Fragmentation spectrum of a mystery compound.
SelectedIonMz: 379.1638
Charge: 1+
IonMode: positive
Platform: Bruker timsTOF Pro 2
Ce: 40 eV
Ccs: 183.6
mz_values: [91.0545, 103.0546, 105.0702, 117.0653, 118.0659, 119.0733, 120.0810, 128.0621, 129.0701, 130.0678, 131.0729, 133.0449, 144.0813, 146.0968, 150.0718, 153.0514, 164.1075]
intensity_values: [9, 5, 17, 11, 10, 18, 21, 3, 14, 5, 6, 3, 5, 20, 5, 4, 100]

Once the [M+H]+ adduct is accounted for, M = 379.1638 - 1.0073 = 378.1565 Da.
Formula: C20H21F3N2O2, +2.7 ppm, RDBE 10 (one of 102 candidates at 10 ppm).
What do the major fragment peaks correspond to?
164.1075 C10H14NO+, loss of C10H8F3NO
146.0968 C10H12N+, loss of C10H10F3NO2
129.0701 C10H9+, loss of C10H13F3N2O2
120.0810 C8H10N+, loss of C12H12F3NO2
119.0733 C8H9N+, loss of C12H13F3NO2
117.0653 C4H9N2O2+, loss of C16H13F3
105.0702 C8H9+, loss of C12H13F3N2O2
What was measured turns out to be O=C(NCCc1ccccc1C(F)(F)F)N1CCOC(c2ccccc2)C1, i.e. C20H21F3N2O2.
